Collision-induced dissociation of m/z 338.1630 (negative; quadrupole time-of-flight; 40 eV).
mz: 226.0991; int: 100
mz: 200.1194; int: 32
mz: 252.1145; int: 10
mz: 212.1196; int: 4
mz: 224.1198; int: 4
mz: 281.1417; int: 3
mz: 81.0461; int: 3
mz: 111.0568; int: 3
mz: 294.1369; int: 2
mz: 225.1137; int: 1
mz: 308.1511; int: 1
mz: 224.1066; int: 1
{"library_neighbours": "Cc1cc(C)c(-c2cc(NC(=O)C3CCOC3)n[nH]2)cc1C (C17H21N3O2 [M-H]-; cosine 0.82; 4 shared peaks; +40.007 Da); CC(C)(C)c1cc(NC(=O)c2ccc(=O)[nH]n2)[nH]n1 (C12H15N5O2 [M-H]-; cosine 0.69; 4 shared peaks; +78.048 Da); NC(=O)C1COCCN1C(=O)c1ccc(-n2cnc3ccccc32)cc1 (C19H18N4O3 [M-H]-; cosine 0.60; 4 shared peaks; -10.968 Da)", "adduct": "[M-H]-", "formula": "C18H21N5O2", "fragments": "226.0991 C13H12N3O-, 212.1196 C13H14N3-, 200.1194 C12H14N3-", "smiles": "[nH]1nc(-c2cc(C)c(C)cc2C)cc1NC(=O)c1cnn(CCO)c1", "name": "1-(2-hydroxyethyl)-N-[3-(2,4,5-trimethylphenyl)-1H-pyrazol-5-yl]-1H-pyrazole-4-carboxamide"}
